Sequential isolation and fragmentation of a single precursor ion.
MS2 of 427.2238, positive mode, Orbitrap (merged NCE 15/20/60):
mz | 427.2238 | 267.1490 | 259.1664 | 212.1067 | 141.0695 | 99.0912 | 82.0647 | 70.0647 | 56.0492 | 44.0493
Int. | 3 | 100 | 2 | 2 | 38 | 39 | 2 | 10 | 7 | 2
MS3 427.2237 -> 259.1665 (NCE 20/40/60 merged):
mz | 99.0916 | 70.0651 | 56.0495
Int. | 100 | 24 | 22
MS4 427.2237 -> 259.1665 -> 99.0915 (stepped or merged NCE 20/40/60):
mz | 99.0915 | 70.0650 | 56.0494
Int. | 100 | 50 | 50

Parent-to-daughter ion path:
C25H27N6O+ -(C12H8O)-> C13H19N6+ -(C8H8N4)-> C5H11N2+
ADDUCT	[M+H]+
FORMULA	C25H26N6O
SMILES	Cc1ccc(-n2nnnc2CN2CCN(C(=O)Cc3cccc4ccccc34)CC2)cc1
